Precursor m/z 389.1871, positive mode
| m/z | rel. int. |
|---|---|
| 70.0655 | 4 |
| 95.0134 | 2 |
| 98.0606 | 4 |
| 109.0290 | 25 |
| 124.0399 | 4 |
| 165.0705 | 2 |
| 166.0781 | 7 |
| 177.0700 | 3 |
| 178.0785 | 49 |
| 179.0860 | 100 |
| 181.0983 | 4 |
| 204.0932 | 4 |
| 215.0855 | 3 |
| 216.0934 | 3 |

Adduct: [M+H]+
Formula: C24H24N2O3
Diagnostic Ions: 70.0655 = pyrrolinium (proline/pyrrolidine immonium)
Groups: amide; lactam; benzene ring; furan
Smiles: Cc1occc1C(=O)NCc1ccccc1-c1ccc(CN2CCCC2=O)cc1
Instrument: Bruker timsTOF Pro 2
Collision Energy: 60 eV
Ccs: 185.6
